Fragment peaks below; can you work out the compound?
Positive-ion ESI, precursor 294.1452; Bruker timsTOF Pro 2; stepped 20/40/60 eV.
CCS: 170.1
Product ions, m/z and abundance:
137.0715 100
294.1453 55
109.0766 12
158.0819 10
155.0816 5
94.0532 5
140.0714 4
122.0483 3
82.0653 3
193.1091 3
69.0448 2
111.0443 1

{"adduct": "[M+H]+", "formula": "C14H19N3O4", "groups": "carboxylic acid, amide, pyrrolidine, imidazole", "smiles": "CC(C)c1nc(C(=O)N2CC3COCC3(C(=O)O)C2)c[nH]1", "name": "rac-(3aR,6aR)-5-[2-(propan-2-yl)-1H-imidazole-4-carbonyl]-hexahydro-1H-furo[3,4-c]pyrrole-3a-carboxylic acid"}
